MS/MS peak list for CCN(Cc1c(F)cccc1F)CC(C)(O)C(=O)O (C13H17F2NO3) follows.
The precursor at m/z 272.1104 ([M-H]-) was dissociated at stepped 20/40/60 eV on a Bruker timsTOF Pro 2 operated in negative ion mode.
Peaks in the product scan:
| M/Z | height | ion |
| --- | --- | --- |
| 73.009 | 8 |  |
| 84.082 | 2 | C5H10N- |
| 87.009 | 9 | C3H3O3- |
| 93.015 | 41 | C6H2F- |
| 112.040 | 3 | C5H6NO2- |
| 113.022 | 27 | C6H3F2- |
| 124.032 | 5 |  |
| 124.037 | 2 |  |
| 127.037 | 6 | C7H5F2- |
| 128.072 | 100 | C6H10NO2- |
| 130.052 | 27 | C5H8NO3- |
| 208.115 | 4 | C12H15FNO- |
| 252.105 | 8 | C13H15FNO3- |
| 272.109 | 25 | C13H16F2NO3- |
CCS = 161.5
